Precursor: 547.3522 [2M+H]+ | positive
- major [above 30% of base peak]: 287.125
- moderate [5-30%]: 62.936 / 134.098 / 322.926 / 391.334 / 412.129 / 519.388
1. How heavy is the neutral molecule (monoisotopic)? 273.1729
2. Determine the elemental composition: C17H23NO2
3. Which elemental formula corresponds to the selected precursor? C34H47N2O4+
4. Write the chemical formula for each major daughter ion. 134.098 C9H12N+
5. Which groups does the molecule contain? amide, alcohol, benzene ring
6. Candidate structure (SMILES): O=C(CC1(O)CCCCC1)NC1(c2ccccc2)CC1
7. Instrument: Bruker timsTOF Pro 2
8. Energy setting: 40 eV
9. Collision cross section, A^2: 224.7
